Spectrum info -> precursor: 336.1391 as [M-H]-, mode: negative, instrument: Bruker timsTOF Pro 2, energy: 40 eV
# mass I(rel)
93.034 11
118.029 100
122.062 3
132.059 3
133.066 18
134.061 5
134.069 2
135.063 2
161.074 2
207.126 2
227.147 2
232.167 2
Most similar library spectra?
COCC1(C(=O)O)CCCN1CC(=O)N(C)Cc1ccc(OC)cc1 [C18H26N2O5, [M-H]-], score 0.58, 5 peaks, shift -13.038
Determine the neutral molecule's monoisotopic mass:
337.1460
Write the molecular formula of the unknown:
C16H23N3O3S
Formula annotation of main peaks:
134.061 C8H8NO-, 118.029 C7H4NO-
Best-matching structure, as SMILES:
NC1(CNS(=O)(=O)Cc2noc3ccccc23)CCCCCC1
